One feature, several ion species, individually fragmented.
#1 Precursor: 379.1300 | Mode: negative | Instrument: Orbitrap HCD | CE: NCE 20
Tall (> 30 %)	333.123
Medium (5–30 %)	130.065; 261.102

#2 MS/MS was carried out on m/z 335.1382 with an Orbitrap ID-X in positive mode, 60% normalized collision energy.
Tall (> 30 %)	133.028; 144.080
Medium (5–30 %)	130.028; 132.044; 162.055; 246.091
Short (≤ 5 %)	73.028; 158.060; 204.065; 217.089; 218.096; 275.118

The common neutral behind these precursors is 334.1318 from 379.1300 as [M+HCOO]-; 334.1309 from 335.1382 as [M+H]+.
formula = C20H18N2O3
fragments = from the [M+HCOO]- precursor, 333.123 C20H17N2O3-; 261.102 C17H13N2O-
smiles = Cc1[nH]c2ccccc2c1C1c2ccccc2C(=O)N1CCC(=O)O
name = 3-[1-(2-methyl-1H-indol-3-yl)-3-oxo-1,3-dihydro-2H-isoindol-2-yl]propanoic acid
